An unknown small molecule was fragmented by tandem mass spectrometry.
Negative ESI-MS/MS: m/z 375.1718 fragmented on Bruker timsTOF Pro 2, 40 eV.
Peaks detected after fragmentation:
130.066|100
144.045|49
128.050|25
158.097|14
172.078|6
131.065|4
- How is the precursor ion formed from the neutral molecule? [M-H]-
- Mass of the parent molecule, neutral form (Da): 376.1787
- Precursor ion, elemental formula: C23H23N2O3-
- What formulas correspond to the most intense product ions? 144.045 C9H6NO-; 130.066 C9H8N-; 128.050 C9H6N-
- Give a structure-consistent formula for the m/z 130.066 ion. C9H8N-
- Neutral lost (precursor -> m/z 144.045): C14H17NO2
- From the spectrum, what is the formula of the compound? C23H24N2O3
- From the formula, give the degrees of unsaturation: 13
- Substructures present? amide, phenol, benzene ring, pyrrolidine
- Any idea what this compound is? 2-[2-({1',2'-dihydrospiro[cyclobutane-1,3'-indol]-1'-yl}carbonyl)pyrrolidine-1-carbonyl]phenol
- What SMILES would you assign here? O=C(C1CCCN1C(=O)c1ccccc1O)N1CC2(CCC2)c2ccccc21
